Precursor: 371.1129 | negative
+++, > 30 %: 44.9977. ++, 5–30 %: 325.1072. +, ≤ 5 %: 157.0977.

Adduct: [M+HCOO]-
Candidate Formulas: C7H18F4N6O2S (-0.3 ppm), C14H19ClN4O3 (+0.4 ppm), C9H16F2N6O5 (-1.0 ppm), C17H20F2O2S (-1.6 ppm), C13H27O3PS2 (+2.4 ppm); 30 CHNOPSFCl formulas within 5 ppm
Formula: C14H19ClN4O3
Precursor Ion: C15H20ClN4O5-
Neutral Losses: CH2O2 (formic acid from the adduct) to 325.1072
Smiles: CNC(=O)CC1CN(C(=O)NCc2ncccc2Cl)CC1O
Instrument: Orbitrap ID-X
Collision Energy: NCE 15%
